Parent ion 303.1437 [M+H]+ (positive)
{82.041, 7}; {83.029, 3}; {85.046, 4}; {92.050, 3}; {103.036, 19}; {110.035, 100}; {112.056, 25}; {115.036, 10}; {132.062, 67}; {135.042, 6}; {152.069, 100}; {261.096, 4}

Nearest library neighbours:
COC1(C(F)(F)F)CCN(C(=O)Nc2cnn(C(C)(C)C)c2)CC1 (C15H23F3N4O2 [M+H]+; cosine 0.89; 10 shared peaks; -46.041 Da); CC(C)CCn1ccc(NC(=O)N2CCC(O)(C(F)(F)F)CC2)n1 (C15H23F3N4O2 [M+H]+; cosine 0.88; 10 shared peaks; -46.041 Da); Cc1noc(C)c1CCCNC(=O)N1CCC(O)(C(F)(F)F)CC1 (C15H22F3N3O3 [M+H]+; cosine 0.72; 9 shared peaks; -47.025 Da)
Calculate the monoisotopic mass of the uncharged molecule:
302.1354
Possible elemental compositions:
C9H19N8O2P (-1.4 ppm), C11H22F3N2O2P (-2.2 ppm), C12H22ClF3N2O (-2.8 ppm), C13H17F3N4O (+3.2 ppm), C11H14N10O (+4.0 ppm); 33 CHNOPSFCl formulas within 10 ppm
State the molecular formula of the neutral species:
C13H17F3N4O
Top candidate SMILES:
CC(C)n1nccc1NC(=O)N1CC2CC2(C(F)(F)F)C1
Compound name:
N-[1-(propan-2-yl)-1H-pyrazol-5-yl]-1-(trifluoromethyl)-3-azabicyclo[3.1.0]hexane-3-carboxamide
Which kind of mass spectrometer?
Bruker timsTOF Pro 2
CE:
40 eV
CCS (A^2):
170.6
